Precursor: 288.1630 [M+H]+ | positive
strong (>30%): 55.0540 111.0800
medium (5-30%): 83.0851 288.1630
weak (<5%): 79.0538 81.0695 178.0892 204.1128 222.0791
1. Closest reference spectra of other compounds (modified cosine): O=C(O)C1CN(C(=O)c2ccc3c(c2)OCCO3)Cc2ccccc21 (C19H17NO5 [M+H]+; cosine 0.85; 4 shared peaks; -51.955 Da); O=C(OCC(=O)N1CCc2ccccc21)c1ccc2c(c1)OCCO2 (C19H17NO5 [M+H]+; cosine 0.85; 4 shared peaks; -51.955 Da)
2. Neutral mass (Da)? 287.1555
3. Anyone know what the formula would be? C14H25NO3S
4. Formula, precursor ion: C14H26NO3S+
5. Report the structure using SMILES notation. CCCC1(C(=O)N2CCCC(S(C)(=O)=O)CC2)CC1
6. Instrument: Orbitrap ID-X
7. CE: NCE 20/30/60 merged
